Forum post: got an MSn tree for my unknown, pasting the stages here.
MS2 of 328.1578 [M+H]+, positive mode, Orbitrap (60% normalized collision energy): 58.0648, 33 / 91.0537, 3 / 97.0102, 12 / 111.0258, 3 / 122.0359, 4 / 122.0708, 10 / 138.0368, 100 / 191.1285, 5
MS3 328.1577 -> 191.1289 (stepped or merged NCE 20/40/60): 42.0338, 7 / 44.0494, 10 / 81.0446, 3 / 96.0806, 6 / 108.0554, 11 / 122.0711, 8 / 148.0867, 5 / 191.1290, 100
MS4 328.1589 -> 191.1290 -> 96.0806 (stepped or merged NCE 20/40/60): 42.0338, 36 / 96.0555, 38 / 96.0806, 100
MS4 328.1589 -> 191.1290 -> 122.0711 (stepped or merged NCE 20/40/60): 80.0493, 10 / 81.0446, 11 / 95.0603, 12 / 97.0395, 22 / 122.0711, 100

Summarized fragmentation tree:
C17H22N5S+ -(C7H7NS)-> C10H15N4+ -(C4H5N3)-> C6H10N+
C17H22N5S+ -(C7H7NS)-> C10H15N4+ -(C4H7N)-> C6H8N3+
Formula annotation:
C17H21N5S
Which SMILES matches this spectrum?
c1cnc(N2CC3CN(Cc4nc5c(s4)CCC5)CC3C2)nc1
Proper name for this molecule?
2-[5-({4H,5H,6H-cyclopenta[d][1,3]thiazol-2-yl}methyl)-octahydropyrrolo[3,4-c]pyrrol-2-yl]pyrimidine
